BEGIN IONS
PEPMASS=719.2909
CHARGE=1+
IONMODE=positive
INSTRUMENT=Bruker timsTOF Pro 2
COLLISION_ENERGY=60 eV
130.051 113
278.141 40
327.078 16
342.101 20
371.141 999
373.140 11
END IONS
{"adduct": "[2M+Na]+", "neutral_mass": "348.1508", "formula": "C18H24N2O3S", "smiles": "N(c1ncccc1C)S(=O)(=O)c1cc(C(C)C)c(C)cc1OCC"}
